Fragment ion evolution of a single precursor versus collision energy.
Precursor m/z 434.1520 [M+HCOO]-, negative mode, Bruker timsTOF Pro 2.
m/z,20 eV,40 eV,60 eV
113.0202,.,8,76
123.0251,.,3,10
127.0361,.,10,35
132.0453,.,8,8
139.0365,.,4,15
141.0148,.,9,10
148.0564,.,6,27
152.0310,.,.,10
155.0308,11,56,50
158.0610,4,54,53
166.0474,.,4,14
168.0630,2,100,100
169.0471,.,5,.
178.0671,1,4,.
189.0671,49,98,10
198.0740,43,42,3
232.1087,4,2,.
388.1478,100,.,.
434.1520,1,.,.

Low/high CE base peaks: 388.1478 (C20H20F2N3O3-) / 168.0630 (C9H8F2N-).
1. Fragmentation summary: 388.1478 C20H20F2N3O3-; 198.0740 C10H10F2NO-; 189.0671 C10H9N2O2-; 168.0630 C9H8F2N-; 166.0474 C9H6F2N-; 158.0610 C10H8NO-; 148.0564 C9H7FN-; 139.0365 C8H5F2-
2. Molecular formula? C20H21F2N3O3
3. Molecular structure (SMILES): O1CCN(C(=O)NCc2ccc(C(=O)NC)cc2)CC1c1ccc(F)c(F)c1
